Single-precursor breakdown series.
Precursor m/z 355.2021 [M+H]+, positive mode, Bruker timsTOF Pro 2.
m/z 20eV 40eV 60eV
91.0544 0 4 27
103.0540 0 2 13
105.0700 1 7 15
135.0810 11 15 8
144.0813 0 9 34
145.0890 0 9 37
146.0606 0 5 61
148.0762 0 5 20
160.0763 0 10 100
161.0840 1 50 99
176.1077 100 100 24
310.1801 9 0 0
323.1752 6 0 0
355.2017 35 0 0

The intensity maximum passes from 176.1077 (C11H14NO+) at low energy to 160.0763 (C10H10NO+) at high energy.
Fragments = 176.1077 C11H14NO+; 161.0840 C10H11NO+; 160.0763 C10H10NO+; 148.0762 C9H10NO+; 146.0606 C9H8NO+; 145.0890 C10H11N+; 144.0813 C10H10N+; 135.0810 C9H11O+
Formula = C21H26N2O3
Smiles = COCc1ccc(CNC(=O)CNc2c(OC)ccc3c2CCC3)cc1
